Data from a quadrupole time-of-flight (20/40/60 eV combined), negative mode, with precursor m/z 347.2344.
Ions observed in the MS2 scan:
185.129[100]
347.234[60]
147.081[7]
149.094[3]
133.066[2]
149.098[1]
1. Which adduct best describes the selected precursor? [M-H]-
2. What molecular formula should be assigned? C20H32N2O3
3. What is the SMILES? CC(O)CC(CNC(=O)N1CC(C)(C)OC(C)(C)C1)c1ccccc1
